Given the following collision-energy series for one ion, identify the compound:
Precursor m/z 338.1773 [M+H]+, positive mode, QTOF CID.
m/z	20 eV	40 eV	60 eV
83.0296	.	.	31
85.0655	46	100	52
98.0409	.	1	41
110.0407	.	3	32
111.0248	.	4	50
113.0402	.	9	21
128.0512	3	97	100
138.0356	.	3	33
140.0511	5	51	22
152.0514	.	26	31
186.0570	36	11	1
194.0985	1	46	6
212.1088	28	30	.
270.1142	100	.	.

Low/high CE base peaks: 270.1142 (C13H17FNO4+) / 128.0512 (C6H7FNO+).
FORMULA: C18H24FNO4
SMILES: O=C(COC1CCCC1)Nc1cc(F)ccc1OCC1CCCO1
